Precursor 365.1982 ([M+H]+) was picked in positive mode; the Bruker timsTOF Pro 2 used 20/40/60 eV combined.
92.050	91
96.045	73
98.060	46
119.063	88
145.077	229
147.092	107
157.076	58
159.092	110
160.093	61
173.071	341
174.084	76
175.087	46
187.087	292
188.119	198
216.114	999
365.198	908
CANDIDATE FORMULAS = C9H27F2N8O3P (-0.7 ppm), C21H24N4O2 (+2.7 ppm), C20H28O6 (+6.4 ppm), C18H28N4O2S (-6.5 ppm), C19H34Cl2O2 (-7.3 ppm); 47 CHNOPSFCl formulas within 10 ppm
FORMULA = C21H24N4O2
FRAGMENTS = 216.114 C12H14N3O+, 187.087 C11H11N2O+, 173.071 C10H9N2O+
RDBE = 12
NAME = N-(2-ethylphenyl)-2-[methyl({7-methyl-4-oxo-4H-pyrido[1,2-a]pyrimidin-2-yl}methyl)amino]acetamide
SMILES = CCc1ccccc1NC(=O)CN(C)Cc1cc(=O)n2cc(C)ccc2n1
